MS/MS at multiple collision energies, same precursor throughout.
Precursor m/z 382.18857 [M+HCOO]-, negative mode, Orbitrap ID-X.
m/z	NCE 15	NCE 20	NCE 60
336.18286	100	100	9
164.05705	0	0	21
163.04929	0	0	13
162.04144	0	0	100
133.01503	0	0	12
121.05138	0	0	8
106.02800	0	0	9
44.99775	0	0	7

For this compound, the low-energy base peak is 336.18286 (C19H22N5O-) and the high-energy base peak is 162.04144 (C6H4N5O-).
Q: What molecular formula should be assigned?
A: C19H23N5O
Q: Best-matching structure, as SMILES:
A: Cc1ccc(C2(CNc3nc4[nH]ncc4c(=O)[nH]3)CCCC2)c(C)c1
